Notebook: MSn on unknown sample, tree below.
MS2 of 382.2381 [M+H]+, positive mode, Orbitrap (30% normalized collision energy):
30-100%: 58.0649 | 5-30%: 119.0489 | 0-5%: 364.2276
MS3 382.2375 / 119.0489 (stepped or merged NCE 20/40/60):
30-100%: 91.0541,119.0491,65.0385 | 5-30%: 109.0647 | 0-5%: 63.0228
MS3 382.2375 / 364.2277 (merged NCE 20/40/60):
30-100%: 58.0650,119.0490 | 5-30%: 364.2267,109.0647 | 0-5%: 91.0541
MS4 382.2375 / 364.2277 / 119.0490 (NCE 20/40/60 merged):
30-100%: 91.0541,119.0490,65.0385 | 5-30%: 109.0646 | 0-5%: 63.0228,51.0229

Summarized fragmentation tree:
C24H32NO3+, minus C16H25NO2 gives C8H7O+
C24H32NO3+, minus H2O gives C24H30NO2+, minus C16H23NO gives C8H7O+
{"formula": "C24H31NO3", "class": "Phenylpropanoids and polyketides > Depsides and depsidones", "smiles": "Cc1ccc(C(=O)Oc2ccc(C(CN(C)C)C3(O)CCCCC3)cc2)cc1", "name": "Ansofaxine"}
